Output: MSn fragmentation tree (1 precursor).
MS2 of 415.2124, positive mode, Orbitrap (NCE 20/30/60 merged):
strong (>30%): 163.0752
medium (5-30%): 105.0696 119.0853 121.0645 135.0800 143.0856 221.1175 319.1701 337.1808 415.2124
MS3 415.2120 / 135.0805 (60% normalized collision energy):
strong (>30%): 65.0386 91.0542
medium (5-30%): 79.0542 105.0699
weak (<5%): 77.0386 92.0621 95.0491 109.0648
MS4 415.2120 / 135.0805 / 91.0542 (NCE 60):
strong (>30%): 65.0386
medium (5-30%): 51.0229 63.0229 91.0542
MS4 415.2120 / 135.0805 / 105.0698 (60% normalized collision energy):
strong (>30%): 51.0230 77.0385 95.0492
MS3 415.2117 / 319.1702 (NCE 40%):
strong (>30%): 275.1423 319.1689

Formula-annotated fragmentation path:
C24H31O6+, minus C15H20O5 gives C9H11O+, minus C2H4O gives C7H7+
C24H31O6+, minus C15H20O5 gives C9H11O+, minus CH2O gives C8H9+
C24H31O6+, minus C2H8O4 gives C22H23O2+
{"adduct": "[M+H]+", "formula": "C24H30O6", "name": "Eplerenone", "smiles": "C1CC2(CCC(=O)O2)C2(C)CC3OC34C(C(C(=O)OC)CC3=CC(=O)CCC34C)C12"}
